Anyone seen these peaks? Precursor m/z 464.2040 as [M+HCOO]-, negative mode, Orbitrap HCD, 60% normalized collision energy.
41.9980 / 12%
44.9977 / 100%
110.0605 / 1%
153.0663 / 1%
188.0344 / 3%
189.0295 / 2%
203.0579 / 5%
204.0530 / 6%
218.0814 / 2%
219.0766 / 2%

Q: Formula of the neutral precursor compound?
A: C21H29N3O6
Q: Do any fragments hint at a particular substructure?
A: 41.9980 = cyanate
Q: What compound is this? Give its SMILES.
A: CCOC(=O)C1CCN(C(=O)NC2CC(=O)N(c3ccc(OC)c(OC)c3)C2)CC1
